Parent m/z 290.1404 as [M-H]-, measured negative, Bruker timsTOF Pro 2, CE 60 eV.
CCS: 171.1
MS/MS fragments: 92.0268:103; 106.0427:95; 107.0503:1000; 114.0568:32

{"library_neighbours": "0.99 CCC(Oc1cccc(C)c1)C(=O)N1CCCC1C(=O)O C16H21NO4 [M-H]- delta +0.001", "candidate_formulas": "C16H21NO4 (+2.1 ppm), C17H17N5 (-2.5 ppm), C11H22ClN5O2 (+5.1 ppm), C13H25NO4S (-9.5 ppm); 17 CHNOPSFCl formulas within 10 ppm", "formula": "C16H21NO4", "precursor_ion": "C16H20NO4-", "groups": "carboxylic acid, amide, benzene ring, pyrrolidine", "smiles": "Cc1cccc(OCCCC(=O)N2CCC(C(=O)O)C2)c1"}
